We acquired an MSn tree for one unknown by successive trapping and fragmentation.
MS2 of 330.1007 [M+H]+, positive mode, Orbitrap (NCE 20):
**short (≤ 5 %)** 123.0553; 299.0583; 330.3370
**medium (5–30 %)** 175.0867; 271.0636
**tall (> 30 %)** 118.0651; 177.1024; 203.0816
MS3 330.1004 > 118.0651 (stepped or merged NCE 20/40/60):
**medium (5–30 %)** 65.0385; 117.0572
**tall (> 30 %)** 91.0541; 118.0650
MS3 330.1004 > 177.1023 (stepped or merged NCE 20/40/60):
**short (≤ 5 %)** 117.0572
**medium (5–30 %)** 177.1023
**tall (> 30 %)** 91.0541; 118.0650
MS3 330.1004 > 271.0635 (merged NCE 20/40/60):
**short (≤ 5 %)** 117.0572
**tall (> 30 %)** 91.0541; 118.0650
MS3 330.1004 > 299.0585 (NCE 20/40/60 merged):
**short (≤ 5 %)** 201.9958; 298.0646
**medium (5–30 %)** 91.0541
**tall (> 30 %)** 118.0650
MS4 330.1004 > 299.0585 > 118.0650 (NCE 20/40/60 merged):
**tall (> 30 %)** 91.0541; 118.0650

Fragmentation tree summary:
C17H17ClN3O2+ -(C9H9ClN2O2)-> C8H8N+
C17H17ClN3O2+ -(C7H4ClNO)-> C10H13N2O+
C17H17ClN3O2+ -(C2H5NO)-> C15H12ClN2O+
C17H17ClN3O2+ -(CH5N)-> C16H12ClN2O2+ -(C8H4ClNO2)-> C8H8N+
FORMULA: C17H16ClN3O2
SMILES: CNC(=O)C1Cc2ccccc2N1C(=O)Nc1ccccc1Cl
